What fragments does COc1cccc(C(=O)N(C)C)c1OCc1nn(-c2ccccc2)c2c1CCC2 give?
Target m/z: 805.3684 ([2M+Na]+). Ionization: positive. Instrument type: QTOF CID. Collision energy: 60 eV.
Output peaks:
202.049 2
216.064 7
369.122 47
414.180 100
Ion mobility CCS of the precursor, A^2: 267.7
